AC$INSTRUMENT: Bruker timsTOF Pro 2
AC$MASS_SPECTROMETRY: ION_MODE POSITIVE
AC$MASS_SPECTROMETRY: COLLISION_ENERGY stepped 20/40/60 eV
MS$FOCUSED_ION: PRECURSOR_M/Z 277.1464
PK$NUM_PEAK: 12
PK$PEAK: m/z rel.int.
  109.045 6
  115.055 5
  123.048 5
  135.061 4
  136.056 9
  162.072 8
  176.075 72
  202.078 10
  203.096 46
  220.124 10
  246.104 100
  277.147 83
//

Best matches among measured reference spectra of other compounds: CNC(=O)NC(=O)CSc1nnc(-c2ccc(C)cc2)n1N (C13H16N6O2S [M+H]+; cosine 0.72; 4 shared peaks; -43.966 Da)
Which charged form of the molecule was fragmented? [M+H]+
MolecularFormula: C14H17FN4O
Top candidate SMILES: CNC(=O)NC(C)c1ccc(-n2ccnc2C)c(F)c1
Name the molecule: 1-{1-[3-fluoro-4-(2-methyl-1H-imidazol-1-yl)phenyl]ethyl}-3-methylurea
